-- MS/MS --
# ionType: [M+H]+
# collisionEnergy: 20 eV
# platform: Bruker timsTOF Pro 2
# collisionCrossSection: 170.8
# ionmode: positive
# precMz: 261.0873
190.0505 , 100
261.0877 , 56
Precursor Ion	C13H13N2O4+
Formula	C13H12N2O4
Rdbe	9
Smiles	CC(OC(=O)c1ccc(-c2cnco2)cc1)C(N)=O
